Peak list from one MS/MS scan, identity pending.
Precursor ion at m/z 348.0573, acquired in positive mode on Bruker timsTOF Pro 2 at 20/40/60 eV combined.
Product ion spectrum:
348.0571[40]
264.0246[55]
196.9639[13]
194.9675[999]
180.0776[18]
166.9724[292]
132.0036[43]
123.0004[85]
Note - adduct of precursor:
[M+H]+
Can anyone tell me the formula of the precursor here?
C16H15ClN3O2S+
Which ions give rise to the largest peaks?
264.0246 C13H11ClNOS+, 194.9675 C9H4ClOS+, 166.9724 C8H4ClS+, 132.0036 C8H4S+
Fragment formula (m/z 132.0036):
C8H4S+
How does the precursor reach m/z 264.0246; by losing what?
C3H4N2O
Which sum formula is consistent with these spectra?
C16H14ClN3O2S
Functional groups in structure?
amide; benzene ring; pyrrolidine; thiophene; aryl chloride
Structure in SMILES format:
Cc1noc(C2CCCN2C(=O)c2sc3ccccc3c2Cl)n1
Proper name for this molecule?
5-[1-(3-chloro-1-benzothiophene-2-carbonyl)pyrrolidin-2-yl]-3-methyl-1,2,4-oxadiazole
